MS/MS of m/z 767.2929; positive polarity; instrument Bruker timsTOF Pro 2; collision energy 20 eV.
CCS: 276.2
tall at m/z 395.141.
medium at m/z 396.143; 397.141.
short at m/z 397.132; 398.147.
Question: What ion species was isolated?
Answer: [2M+Na]+
Question: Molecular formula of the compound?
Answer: C20H24N2O3S
Question: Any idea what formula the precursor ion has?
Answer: C40H48N4NaO6S2+
